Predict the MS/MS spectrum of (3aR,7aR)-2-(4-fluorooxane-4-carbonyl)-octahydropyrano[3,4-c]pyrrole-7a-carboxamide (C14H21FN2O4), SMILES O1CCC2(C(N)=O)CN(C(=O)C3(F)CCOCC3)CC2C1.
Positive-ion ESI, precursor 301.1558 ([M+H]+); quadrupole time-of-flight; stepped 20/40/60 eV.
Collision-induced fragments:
<pre>
73.045 | 14% <C4H6F+>
126.092 | 14% <C7H12NO+>
138.091 | 11% <C8H12NO+>
164.107 | 12%
176.107 | 11%
183.113 | 46% <C9H15N2O2+>
206.118 | 32% <C12H16NO2+>
236.128 | 8% <C13H18NO3+>
251.140 | 100% <C13H19N2O3+>
256.134 | 14% <C13H19FNO3+>
281.150 | 89% <C14H21N2O4+>
301.156 | 46% <C14H22FN2O4+>
</pre>
Ion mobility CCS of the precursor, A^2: 162.0
